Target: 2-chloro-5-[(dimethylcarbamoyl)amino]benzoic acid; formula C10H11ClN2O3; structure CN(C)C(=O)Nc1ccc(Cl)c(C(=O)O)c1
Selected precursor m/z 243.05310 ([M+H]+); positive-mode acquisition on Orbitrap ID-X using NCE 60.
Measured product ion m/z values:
strong (>30%): 72.04375 [C3H6NO+] 123.99386 [C6H3ClN+]
medium (5-30%): 46.06481 [C2H8N+] 142.00385
weak (<5%): 56.01271 [C2H2NO+] 98.99876 106.02750 [C6H4NO+] 169.99858 179.98557
